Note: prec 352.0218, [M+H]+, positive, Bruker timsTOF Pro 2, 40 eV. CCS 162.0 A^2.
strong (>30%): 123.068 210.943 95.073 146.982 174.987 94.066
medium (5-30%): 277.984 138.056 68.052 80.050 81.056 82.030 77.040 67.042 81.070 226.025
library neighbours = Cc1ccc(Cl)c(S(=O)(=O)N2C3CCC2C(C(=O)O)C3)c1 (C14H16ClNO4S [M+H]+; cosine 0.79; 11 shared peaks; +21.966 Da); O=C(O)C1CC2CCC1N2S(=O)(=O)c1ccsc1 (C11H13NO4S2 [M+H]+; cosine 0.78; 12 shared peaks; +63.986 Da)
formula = C13H12ClF2NO4S
precursor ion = C13H13ClF2NO4S+
smiles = O=C(O)C1CC2CCC1N2S(=O)(=O)c1c(Cl)ccc(F)c1F
